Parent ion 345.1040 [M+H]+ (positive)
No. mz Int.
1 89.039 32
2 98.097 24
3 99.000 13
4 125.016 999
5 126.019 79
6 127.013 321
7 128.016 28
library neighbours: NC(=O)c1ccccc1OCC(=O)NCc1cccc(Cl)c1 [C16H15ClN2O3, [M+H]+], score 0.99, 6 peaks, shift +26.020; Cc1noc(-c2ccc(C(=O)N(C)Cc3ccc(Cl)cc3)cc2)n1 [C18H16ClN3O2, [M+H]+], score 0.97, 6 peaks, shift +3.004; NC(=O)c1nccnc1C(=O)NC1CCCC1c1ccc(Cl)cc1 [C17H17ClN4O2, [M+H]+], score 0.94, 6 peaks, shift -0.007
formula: C15H21ClN2O3S
precursor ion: C15H22ClN2O3S+
diagnostic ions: 125.016 = chlorobenzyl
smiles: CNS(=O)(=O)CC(=O)N(Cc1ccccc1Cl)C1CCCC1
instrument: Bruker timsTOF Pro 2
collision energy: 40 eV
ccs: 174.7
